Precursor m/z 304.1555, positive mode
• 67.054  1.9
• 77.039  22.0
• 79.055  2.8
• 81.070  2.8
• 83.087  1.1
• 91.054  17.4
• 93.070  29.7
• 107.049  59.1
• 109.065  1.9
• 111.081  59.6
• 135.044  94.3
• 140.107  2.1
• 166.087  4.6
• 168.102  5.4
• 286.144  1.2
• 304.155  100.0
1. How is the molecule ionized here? [M+H]+
2. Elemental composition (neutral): C17H21NO4
3. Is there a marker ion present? 91.054 = benzyl/tropylium; 77.039 = phenyl
4. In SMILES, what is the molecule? CN(Cc1ccc(C(=O)O)cc1)C(=O)C1OCC2CCCC21
5. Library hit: rac-4-({1-[(1R,3aR,6aS)-hexahydro-1H-cyclopenta[c]furan-1-yl]-N-methylformamido}methyl)benzoic acid
6. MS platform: Bruker timsTOF Pro 2
7. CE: stepped 20/40/60 eV
8. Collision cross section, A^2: 171.9
